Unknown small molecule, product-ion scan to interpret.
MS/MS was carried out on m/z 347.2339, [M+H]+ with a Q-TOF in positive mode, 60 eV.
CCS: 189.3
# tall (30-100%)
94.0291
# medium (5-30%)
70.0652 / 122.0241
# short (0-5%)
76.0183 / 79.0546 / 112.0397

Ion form [M+H]+; neutral M computed as 347.2339 - 1.0073 = 346.2266.
20 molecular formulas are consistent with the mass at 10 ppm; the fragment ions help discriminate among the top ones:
C13H30N8OS +0.9 ppm, 98%
C20H30N2O3 +2.8 ppm, 100%
C18H27FN6 -4.3 ppm, 83%
C14H31N6O2P +5.8 ppm, 82%
Fragments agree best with C20H30N2O3, which has 7 rings plus double bonds and a +2.8 ppm error.
The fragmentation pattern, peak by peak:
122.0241 C6H4NO2+, loss of C14H27NO
94.0291 C5H4NO+, loss of C15H27NO2
70.0652 C4H8N+, loss of C16H23NO3; pyrrolinium (proline/pyrrolidine immonium)
All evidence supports C20H30N2O3 with the connectivity CC(C)Oc1ccc(C(=O)N2CCCC2C2CCCCC2(C)O)nc1.
